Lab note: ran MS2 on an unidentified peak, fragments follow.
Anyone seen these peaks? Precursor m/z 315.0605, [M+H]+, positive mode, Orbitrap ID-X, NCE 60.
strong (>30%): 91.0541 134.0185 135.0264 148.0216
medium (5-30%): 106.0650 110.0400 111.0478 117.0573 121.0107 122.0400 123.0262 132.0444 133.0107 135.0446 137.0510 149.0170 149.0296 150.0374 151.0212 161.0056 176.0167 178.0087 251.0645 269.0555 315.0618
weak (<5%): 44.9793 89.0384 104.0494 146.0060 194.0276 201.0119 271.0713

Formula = C16H11FN2O2S
Smiles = O=C(O)c1cccc(-c2csc(Nc3ccccc3F)n2)c1
Name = NF-kappaBeta activator 1
